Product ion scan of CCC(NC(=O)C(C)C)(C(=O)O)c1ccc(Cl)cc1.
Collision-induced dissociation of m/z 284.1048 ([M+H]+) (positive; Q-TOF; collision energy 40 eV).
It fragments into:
- 77.039 ... 0.27 C6H5+
- 113.016 ... 0.44 C6H6Cl+
- 115.054 ... 0.15 C9H7+
- 116.062 ... 0.17 C9H8+
- 125.016 ... 0.44 C7H6Cl+
- 141.010 ... 1.00 C7H6ClO+
- 151.031 ... 0.18 C9H8Cl+
- 168.058 ... 0.90 C9H11ClN+
